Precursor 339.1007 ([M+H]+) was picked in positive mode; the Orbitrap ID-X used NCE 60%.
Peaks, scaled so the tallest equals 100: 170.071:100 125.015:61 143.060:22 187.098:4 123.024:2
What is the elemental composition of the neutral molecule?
C18H15ClN4O
Enter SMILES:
c1cc(Cl)ccc1CC(=O)NCc1nccnc1-c1cccnc1
